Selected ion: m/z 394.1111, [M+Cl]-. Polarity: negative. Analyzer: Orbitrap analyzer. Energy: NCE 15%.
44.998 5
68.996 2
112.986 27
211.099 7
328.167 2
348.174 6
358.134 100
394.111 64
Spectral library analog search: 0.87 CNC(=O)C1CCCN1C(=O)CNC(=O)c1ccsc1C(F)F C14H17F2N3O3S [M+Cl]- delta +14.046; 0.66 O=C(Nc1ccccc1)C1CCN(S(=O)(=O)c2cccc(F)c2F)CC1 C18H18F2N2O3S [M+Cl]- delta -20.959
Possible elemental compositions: C17H21N5O2S (+0.3 ppm), C15H23FN3O4P (+1.9 ppm), C15H26N3O3PS (-4.3 ppm), C19H22ClN3O2 (+4.6 ppm); 33 CHNOPSFCl formulas within 5 ppm
Identify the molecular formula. C17H21N5O2S
Interpreted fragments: 358.134 C17H20N5O2S-; 211.099 C12H11N4-
Enter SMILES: CS(=O)(=O)NC1CC(Nc2nc(-c3cccnc3)nc3c2CCC3)C1
